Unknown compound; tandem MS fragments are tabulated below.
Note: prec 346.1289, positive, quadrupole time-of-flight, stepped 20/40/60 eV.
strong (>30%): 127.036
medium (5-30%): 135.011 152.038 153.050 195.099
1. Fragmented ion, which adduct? [M+H]+
2. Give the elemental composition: C16H21F2NO3S
3. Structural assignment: CS(=O)(=O)CCC(=O)NC(c1ccc(F)cc1F)C1CCCC1
4. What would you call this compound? N-[cyclopentyl(2,4-difluorophenyl)methyl]-3-methanesulfonylpropanamide
